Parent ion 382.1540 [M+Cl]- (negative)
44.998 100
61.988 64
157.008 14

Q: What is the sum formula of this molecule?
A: C18H25N3O4
Q: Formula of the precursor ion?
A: C18H25ClN3O4-
Q: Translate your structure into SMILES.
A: NC(=O)C1(O)CCN(C(=O)c2ccnc(OC3CCCCC3)c2)CC1
Q: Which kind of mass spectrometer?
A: Orbitrap ID-X
Q: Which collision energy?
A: 60% (normalized)
